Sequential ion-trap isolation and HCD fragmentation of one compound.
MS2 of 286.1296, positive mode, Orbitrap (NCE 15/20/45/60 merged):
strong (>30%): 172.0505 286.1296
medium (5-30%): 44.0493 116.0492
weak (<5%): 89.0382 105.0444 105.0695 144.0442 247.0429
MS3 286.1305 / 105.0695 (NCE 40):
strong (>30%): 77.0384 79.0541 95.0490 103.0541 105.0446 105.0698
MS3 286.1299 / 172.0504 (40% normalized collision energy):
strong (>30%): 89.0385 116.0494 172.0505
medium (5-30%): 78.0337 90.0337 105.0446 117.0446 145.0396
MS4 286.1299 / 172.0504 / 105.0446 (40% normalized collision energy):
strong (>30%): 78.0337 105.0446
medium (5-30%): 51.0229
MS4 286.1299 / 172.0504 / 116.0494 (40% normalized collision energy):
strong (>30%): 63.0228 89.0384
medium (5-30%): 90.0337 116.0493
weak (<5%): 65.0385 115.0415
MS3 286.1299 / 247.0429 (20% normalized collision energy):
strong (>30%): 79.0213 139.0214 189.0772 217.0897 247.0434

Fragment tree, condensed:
C14H16N5O2+, minus C5H10N2O gives C9H6N3O+, minus C3HNO gives C6H5N2+
C14H16N5O2+, minus C5H10N2O gives C9H6N3O+, minus CN2O gives C8H6N+
How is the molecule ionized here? [M+H]+
Provide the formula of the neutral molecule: C14H15N5O2
Structure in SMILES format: O=C1CN(C(=O)c2cn[nH]c2-c2ccncc2)CCCN1
